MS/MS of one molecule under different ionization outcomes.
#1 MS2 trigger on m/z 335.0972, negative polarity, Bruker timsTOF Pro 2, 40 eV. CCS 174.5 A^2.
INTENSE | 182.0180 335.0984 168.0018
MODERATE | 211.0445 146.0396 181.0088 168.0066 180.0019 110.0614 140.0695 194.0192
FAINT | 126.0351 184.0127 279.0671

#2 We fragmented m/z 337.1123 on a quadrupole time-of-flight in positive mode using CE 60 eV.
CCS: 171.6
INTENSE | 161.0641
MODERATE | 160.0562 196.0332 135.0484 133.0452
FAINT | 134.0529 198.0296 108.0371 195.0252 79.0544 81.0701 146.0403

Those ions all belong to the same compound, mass 336.1045 from 335.0972 as [M-H]-; 336.1050 from 337.1123 as [M+H]+.
{"formula": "C17H18ClFN2O2", "fragments": "from the [M-H]- precursor, 211.0445 C10H9ClFN2-; 182.0180 C9H6ClFN-; 180.0019 C9H4ClFN-; 168.0018 C8H4ClFN-; 146.0396 C9H5FN-", "smiles": "C=CC1OCCC1C(=O)NCCc1c[nH]c2cc(F)c(Cl)cc12", "name": "rac-(2R,3S)-N-[2-(5-chloro-6-fluoro-1H-indol-3-yl)ethyl]-2-ethenyloxolane-3-carboxamide"}
